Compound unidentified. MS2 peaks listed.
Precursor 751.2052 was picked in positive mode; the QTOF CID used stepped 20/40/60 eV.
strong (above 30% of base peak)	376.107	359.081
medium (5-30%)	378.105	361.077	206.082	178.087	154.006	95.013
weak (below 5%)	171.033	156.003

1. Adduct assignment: [2M+H]+
2. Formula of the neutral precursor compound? C18H18ClN3O4
3. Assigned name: N-(4-carbamoyl-3-chlorophenyl)-1-(furan-3-carbonyl)piperidine-4-carboxamide
4. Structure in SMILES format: NC(=O)c1ccc(NC(=O)C2CCN(C(=O)c3ccoc3)CC2)cc1Cl
